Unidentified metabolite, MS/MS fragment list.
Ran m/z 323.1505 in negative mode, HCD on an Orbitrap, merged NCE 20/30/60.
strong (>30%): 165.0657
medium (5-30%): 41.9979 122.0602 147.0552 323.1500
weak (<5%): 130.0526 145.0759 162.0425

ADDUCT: [M-H]-
NEUTRAL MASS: 324.1586
PRECURSOR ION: C18H19N4O2-
FRAGMENTS: 165.0657 C8H9N2O2-; 147.0552 C8H7N2O-; 130.0526 C8H6N2-; 122.0602 C7H8NO-; 41.9979 CNO-
DIAGNOSTIC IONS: 41.9979 = cyanate
FORMULA: C18H20N4O2
RDBE: 11
GROUPS: amide; benzene ring; pyridine; imidazole
SMILES: Cc1cc(C)c(C(=O)NCCc2nc3ccccc3n2C)c(=O)[nH]1
